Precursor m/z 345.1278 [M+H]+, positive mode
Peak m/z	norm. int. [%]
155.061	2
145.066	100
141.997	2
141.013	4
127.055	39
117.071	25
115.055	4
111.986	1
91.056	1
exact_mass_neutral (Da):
344.1195
From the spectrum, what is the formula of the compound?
C18H20N2O3S
Assign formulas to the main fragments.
145.066 C10H9O+; 127.055 C10H7+; 117.071 C9H9+
SMILES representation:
CC(C)c1ccc(C2CC2C(=O)NCc2nc(C(=O)O)cs2)cc1
Compound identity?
2-[({2-[4-(propan-2-yl)phenyl]cyclopropyl}formamido)methyl]-1,3-thiazole-4-carboxylic acid
Which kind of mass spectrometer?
Bruker timsTOF Pro 2
Which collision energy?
40 eV
CCS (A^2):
194.5
